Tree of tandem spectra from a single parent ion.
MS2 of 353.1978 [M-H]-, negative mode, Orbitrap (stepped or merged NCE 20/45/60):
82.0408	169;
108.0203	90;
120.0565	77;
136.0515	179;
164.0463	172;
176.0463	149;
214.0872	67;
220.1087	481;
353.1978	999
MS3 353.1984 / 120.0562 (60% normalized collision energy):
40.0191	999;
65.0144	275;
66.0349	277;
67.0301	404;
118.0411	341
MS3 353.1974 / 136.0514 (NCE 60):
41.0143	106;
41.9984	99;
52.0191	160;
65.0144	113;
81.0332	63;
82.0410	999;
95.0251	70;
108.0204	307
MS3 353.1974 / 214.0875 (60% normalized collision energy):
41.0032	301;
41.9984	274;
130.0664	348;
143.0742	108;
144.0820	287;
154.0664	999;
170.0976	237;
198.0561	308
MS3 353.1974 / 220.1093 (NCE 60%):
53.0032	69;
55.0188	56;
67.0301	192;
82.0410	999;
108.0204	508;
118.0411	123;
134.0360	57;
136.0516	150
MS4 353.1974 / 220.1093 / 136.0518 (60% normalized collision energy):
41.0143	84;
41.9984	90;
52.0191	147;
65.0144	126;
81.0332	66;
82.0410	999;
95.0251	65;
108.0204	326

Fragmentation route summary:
C20H25N4O2-, minus C14H19NO2 gives C6H6N3-
C20H25N4O2-, minus C14H19NO gives C6H6N3O-
C20H25N4O2-, minus C7H13N3 gives C13H12NO2-
C20H25N4O2-, minus C9H11N gives C11H14N3O2-, minus C5H8O gives C6H6N3O-
{"formula": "C20H26N4O2", "smiles": "Cc1cccc(N2CC(C(=O)Nc3ccnn3C(C)(C)C)CC2=O)c1C"}
